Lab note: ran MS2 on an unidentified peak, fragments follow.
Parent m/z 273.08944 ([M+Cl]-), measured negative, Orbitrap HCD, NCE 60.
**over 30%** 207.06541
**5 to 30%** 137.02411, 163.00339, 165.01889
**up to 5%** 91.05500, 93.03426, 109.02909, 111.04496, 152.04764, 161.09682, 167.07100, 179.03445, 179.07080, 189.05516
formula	C13H18O4
smiles	CCCC(=O)c1c(OC)cc(O)c(CC)c1O
name	Deoxyphomalone
